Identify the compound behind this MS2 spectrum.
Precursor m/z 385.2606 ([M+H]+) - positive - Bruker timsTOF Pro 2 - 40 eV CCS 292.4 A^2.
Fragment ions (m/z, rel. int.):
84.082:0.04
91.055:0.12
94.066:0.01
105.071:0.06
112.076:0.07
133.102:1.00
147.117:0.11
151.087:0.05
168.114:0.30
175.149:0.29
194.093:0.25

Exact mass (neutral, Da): 384.2525. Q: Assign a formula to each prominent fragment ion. 194.093 C9H12N3O2+; 175.149 C13H19+; 168.114 C8H14N3O+; 133.102 C10H13+; 91.055 C7H7+. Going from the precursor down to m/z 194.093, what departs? C13H21N. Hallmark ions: 91.055 = benzyl/tropylium; 84.082 = tetrahydropyridinium (piperidine type). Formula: C22H32N4O2. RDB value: 9. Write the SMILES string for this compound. CCCc1ccc(C(NC(=O)N2CCC(c3nc(C)no3)CC2)C(C)C)cc1.
